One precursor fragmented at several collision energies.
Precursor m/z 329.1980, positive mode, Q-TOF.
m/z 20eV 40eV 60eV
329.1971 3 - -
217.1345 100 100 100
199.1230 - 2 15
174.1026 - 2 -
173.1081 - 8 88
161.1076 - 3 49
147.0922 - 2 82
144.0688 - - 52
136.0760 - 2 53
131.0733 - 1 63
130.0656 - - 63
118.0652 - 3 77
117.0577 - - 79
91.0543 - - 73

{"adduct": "[M+H]+", "formula": "C18H24N4O2", "smiles": "CC(C)c1noc(C(C)Nc2cccc(N3CCCCC3=O)c2)n1"}
